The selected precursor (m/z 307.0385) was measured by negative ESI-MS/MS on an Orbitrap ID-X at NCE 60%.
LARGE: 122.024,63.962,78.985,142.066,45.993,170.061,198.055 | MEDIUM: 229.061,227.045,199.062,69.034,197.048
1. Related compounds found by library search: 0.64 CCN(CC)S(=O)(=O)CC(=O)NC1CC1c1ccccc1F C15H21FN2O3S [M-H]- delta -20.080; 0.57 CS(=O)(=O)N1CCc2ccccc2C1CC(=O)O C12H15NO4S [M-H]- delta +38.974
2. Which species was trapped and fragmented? [M-H]-
3. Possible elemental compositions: C8H19Cl2N2O4P (-0.6 ppm), C14H13O6P (+2.6 ppm), C13H12N2O5S (-3.0 ppm), C10H14Cl2F4N2 (-4.0 ppm); 41 CHNOPSFCl formulas within 5 ppm
4. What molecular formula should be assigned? C13H12N2O5S
5. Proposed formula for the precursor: C13H11N2O5S-
6. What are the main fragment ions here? 229.061 C12H9N2O3-, 227.045 C12H7N2O3-, 198.055 C12H8NO2-, 170.061 C11H8NO-, 122.024 C6H4NO2-, 78.985 CH3O2S-, 63.962 O2S-, 45.993 NO2-
7. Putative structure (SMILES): CS(=O)(=O)Nc1ccc([N+](=O)[O-])cc1Oc1ccccc1
8. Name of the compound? nimesulide
